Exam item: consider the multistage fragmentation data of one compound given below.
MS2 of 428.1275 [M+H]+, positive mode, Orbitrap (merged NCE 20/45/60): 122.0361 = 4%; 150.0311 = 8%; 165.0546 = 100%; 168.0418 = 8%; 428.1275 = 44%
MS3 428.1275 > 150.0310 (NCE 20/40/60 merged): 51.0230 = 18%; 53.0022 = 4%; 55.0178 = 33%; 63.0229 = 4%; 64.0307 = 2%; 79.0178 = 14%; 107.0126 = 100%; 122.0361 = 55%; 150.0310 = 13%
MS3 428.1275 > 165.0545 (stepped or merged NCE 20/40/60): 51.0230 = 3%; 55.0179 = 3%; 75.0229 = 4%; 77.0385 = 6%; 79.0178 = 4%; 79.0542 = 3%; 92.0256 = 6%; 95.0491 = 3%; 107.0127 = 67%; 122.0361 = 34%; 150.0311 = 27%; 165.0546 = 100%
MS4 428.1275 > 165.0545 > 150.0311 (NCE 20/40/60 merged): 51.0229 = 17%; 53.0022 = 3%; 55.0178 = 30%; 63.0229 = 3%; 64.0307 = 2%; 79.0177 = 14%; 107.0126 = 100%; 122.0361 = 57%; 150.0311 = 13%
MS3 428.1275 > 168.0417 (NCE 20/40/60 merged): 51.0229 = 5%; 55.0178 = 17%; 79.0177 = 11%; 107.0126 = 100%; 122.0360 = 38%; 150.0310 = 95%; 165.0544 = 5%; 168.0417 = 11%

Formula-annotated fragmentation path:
C21H22N3O5S+ -(C13H16N3O2S)-> C8H6O3+
C21H22N3O5S+ -(C12H13N3O2S)-> C9H9O3+ -(CH3)-> C8H6O3+
{"formula": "C21H21N3O5S", "smiles": "CCS(=O)(=O)c1ccc(-c2ccc(NC(=O)c3c(OC)cccc3OC)cc2)nn1"}
